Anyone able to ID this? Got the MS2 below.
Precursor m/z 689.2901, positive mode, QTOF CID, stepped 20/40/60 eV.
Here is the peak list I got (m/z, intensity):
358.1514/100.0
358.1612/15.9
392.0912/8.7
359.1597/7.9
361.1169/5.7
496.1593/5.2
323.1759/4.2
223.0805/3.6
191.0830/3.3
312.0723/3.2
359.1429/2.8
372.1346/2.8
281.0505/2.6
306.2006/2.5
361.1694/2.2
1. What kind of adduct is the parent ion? [2M+Na]+
2. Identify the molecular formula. C17H20FN3O3
3. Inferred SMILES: COC(=O)C(Cc1cn(C)cn1)NC(=O)C(C)c1cccc(F)c1
